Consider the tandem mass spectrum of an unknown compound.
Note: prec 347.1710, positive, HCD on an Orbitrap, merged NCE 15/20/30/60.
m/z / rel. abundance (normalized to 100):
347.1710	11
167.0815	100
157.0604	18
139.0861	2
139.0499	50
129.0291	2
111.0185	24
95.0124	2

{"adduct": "[M+H]+", "formula": "C17H22N4O4", "smiles": "CCOc1nn(CC)cc1C(=O)N1CCN(C(=O)c2ccco2)CC1"}
